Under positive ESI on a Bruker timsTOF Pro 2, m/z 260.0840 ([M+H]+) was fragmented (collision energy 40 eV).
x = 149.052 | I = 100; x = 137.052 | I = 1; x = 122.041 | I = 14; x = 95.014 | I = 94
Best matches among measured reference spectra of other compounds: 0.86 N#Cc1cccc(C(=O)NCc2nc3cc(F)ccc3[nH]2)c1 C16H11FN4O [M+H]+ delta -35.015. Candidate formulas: C8H13F4N3S (+0.4 ppm), C10H11F2N3O3 (-0.5 ppm), C11H15FNO3P (-2.4 ppm), C12H15ClFNO2 (-3.1 ppm), C13H10FN3O2 (+3.9 ppm); 22 CHNOPSFCl formulas within 10 ppm. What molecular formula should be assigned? C13H10FN3O2. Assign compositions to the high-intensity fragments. 149.052 C8H6FN2+; 95.014 C5H3O2+. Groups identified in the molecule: amide; benzene ring; furan; imidazole; aryl fluoride. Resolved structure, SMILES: O=C(NCc1nc2cc(F)ccc2[nH]1)c1ccoc1.
